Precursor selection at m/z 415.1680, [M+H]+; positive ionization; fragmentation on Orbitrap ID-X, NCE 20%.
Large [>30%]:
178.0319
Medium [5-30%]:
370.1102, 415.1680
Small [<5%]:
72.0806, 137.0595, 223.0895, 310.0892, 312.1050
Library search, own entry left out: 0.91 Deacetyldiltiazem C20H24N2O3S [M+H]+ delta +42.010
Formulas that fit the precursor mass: C19H30ClF3O2S (0.0 ppm), C12H24F2N8O4S (-0.5 ppm), C22H26N2O4S (-1.5 ppm), C19H28Cl2N4O2 (+4.3 ppm); 79 CHNOPSFCl formulas within 5 ppm
Molecular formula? C22H26N2O4S
Give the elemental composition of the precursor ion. C22H27N2O4S+
Chemical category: Organoheterocyclic compounds / Benzothiazepines
Best-matching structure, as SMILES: COc1ccc(C2Sc3ccccc3N(CCN(C)C)C(=O)C2OC(C)=O)cc1
Record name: diltiazem
